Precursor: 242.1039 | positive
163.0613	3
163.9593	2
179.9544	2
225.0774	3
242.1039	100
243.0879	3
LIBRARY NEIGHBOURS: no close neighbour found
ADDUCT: [M+H]+
FORMULA: C12H11N5O
CLASS: Pyrrolopyrimidines
SMILES: Nc1nc(=O)c2[nH]cc(Cc3cccnc3)c2[nH]1
INSTRUMENT: Orbitrap ID-X
COLLISION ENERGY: NCE 20
